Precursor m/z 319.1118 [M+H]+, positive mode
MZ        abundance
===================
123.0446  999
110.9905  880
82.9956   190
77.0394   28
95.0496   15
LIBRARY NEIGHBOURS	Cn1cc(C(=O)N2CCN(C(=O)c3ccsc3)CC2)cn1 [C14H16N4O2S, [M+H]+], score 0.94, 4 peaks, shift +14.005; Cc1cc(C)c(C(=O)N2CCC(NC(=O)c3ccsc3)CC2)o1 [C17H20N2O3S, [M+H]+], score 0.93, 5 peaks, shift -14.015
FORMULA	C16H18N2O3S
PRECURSOR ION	C16H19N2O3S+
FRAGMENTS	123.0446 C7H7O2+; 110.9905 C5H3OS+; 82.9956 C4H3S+
SMILES	Cc1cc(C)c(C(=O)N2CCN(C(=O)c3ccsc3)CC2)o1
INSTRUMENT	Bruker timsTOF Pro 2
COLLISION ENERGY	60 eV
CCS	173.4
